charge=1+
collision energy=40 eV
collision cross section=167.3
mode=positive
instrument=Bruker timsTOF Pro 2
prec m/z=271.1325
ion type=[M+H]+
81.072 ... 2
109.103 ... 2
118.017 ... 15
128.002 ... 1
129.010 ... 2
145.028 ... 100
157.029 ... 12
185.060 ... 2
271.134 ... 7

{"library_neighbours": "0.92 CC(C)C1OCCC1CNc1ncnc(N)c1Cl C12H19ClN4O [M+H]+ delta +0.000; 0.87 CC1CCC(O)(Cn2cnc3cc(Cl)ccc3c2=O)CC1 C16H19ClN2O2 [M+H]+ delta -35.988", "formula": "C12H19ClN4O", "fragments": "157.029 C5H6ClN4+, 145.028 C4H6ClN4+", "groups": "pyrimidine; aryl chloride", "smiles": "CC1(C)CC(CNc2ncnc(N)c2Cl)CCO1"}
